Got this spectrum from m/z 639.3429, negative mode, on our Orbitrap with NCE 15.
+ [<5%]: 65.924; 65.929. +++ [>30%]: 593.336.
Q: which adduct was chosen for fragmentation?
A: [M+HCOO]-
Q: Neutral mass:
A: 594.3442
Q: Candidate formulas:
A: C22H46N10O9 (-0.4 ppm), C31H43FN8O3 (+0.8 ppm), C28H55ClF4N2S2 (+2.6 ppm), C25H54Cl2F2N6OS (+3.7 ppm), C41H45F3 (-4.4 ppm); 154 CHNOPSFCl formulas within 5 ppm
Q: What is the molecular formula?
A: C31H43FN8O3
Q: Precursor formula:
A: C32H44FN8O5-
Q: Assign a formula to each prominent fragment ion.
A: 593.336 C31H42FN8O3-
Q: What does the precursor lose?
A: CH2O2 (formic acid from the adduct) to 593.336
Q: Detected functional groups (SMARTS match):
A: amide, primary amine, aniline nitrogen, benzene ring, aryl fluoride
Q: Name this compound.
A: AP-III-a4
Q: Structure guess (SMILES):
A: NCCOCCOCCNC(=O)Cc1ccc(Nc2nc(NCc3ccc(F)cc3)nc(NCC3CCCCC3)n2)cc1
